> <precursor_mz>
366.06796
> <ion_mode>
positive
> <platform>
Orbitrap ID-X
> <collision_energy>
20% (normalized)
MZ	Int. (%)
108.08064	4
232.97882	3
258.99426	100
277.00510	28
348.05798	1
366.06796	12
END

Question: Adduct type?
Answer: [M+H]+
Question: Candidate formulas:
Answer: C8H18Cl2FN7O2S (+0.8 ppm), C16H16ClN3O3S (+1.6 ppm), C14H18ClFNO5P (+3.2 ppm), C15H21Cl2NO3S (-3.4 ppm), C12H15ClF2N5O2P (-3.6 ppm); 67 CHNOPSFCl formulas within 5 ppm
Question: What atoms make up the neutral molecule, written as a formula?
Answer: C16H16ClN3O3S
Question: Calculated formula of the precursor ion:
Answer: C16H17ClN3O3S+
Question: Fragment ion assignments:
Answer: 258.99426 C9H8ClN2O3S+, 108.08064 C7H10N+
Question: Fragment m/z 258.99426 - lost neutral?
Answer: C7H9N
Question: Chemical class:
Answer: Organoheterocyclic compounds > Diazanaphthalenes > Benzodiazines
Question: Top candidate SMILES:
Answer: Cc1ccccc1N1C(=O)c2cc(S(N)(=O)=O)c(Cl)cc2NC1C
Question: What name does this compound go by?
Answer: BIDD:GT0410
